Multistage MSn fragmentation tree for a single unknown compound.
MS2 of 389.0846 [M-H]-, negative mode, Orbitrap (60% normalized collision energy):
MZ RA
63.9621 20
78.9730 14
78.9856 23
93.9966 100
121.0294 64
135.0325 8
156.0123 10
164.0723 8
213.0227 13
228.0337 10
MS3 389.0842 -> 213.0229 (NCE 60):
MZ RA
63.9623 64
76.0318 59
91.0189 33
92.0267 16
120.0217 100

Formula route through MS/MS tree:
C15H21N2O6S2- -(C6H12N2O2S)-> C9H9O4S-
Determine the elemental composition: C15H22N2O6S2
Structure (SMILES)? CCOC(=O)c1cccc(S(=O)(=O)N2CCCC(NS(C)(=O)=O)C2)c1
